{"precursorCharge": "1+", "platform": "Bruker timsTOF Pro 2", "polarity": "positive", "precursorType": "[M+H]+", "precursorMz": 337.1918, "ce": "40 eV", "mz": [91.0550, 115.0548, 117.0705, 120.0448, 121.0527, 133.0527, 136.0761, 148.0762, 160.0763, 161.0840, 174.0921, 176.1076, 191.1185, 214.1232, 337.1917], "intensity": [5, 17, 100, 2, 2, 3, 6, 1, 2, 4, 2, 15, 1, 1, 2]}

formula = C21H24N2O2
smiles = COc1ccccc1N1CCC(NC(=O)C2(c3ccccc3)CC2)C1
